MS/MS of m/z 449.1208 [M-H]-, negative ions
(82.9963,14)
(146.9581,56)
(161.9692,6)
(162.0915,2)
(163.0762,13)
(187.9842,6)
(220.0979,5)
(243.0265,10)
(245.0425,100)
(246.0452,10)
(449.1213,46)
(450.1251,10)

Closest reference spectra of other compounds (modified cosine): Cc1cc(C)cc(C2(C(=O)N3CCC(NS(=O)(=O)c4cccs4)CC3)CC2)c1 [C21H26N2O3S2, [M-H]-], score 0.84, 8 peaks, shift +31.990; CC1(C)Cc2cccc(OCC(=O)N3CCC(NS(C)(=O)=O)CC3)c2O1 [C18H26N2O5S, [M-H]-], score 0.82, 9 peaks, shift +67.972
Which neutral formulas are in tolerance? C30H15FN4 (0.0 ppm), C21H26N2O5S2 (-0.5 ppm), C20H31ClO5S2 (-4.6 ppm), C13H20ClF5N8O2 (-8.3 ppm), C19H23ClN6O3S (+8.9 ppm); 297 CHNOPSFCl formulas within 10 ppm
Proposed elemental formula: C21H26N2O5S2
Peak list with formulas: 245.0425 C9H13N2O2S2-; 243.0265 C9H11N2O2S2-; 163.0762 C10H11O2-; 146.9581 C4H3O2S2-; 82.9963 C4H3S-
Which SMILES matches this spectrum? CC1(C)Cc2cccc(OCC(=O)N3CCC(NS(=O)(=O)c4cccs4)CC3)c2O1
Title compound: N-(1-{2-[(2,2-dimethyl-2,3-dihydro-1-benzofuran-7-yl)oxy]acetyl}piperidin-4-yl)thiophene-2-sulfonamide
Instrument: Bruker timsTOF Pro 2
CE: 40 eV
CCS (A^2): 206.7
